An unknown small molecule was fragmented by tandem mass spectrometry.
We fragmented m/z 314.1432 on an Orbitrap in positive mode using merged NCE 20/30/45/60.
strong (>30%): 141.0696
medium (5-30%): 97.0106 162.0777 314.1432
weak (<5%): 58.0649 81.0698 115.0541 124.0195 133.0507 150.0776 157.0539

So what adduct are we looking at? [M+H]+. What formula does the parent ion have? C16H20N5S+. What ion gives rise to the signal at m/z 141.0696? C11H9+. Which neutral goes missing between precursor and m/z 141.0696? C5H11N5S. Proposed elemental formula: C16H19N5S. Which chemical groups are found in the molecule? secondary amine; thioether; benzene ring. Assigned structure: Cn1nnnc1SCCCNCc1cccc2ccccc12. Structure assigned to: 3-[(1-methyl-1H-tetrazol-5-yl)sulfanyl]-N-(naphthalen-1-ylmethyl)propan-1-amine.
